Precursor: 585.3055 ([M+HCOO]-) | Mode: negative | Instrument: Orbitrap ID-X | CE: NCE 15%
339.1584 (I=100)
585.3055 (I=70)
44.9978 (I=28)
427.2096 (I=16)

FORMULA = C32H44O7
FRAGMENTS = 44.9978 CHO2-
CLASS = Pregnane steroids
SMILES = CC(C)C(=O)OCC(=O)C12OC(C3CCCCC3)OC1CC1C3CCC4=CC(=O)C=CC4(C)C3C(O)CC12C
NAME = Ciclesonide
